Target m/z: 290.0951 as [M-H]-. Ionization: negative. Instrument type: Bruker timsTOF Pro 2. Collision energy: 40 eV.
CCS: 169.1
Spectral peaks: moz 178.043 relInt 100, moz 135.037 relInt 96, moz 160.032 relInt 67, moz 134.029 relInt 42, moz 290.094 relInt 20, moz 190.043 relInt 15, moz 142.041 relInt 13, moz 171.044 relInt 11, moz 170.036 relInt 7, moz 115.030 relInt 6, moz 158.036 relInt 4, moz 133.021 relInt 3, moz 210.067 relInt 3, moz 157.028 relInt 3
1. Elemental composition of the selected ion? C14H13FN3O3-
2. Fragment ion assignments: 190.043 C9H5FN3O-; 178.043 C8H5FN3O-; 170.036 C9H4N3O-; 160.032 C8H3FN3-; 142.041 C8H4N3-; 135.037 C7H4FN2-; 134.029 C7H3FN2-; 115.030 C7H3N2-
3. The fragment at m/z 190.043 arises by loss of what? C5H8O2
4. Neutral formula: C14H14FN3O3
5. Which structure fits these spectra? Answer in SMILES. c1nc2c(F)c(C(=O)NCC3(C(=O)OC)CC3)ccc2[nH]1
6. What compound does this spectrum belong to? methyl 1-{[(4-fluoro-1H-1,3-benzodiazol-5-yl)formamido]methyl}cyclopropane-1-carboxylate
